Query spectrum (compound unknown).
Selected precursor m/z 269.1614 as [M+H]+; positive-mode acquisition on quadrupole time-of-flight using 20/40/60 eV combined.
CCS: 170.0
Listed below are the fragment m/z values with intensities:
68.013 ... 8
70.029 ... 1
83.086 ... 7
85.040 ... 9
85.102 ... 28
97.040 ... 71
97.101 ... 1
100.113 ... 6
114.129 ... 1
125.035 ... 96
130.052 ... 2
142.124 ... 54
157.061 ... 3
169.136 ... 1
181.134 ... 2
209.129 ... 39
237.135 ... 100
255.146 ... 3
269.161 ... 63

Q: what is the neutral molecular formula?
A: C12H20N4O3
Q: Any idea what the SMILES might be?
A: COC(=O)c1cn(CC(=O)NC(C)C(C)(C)C)nn1
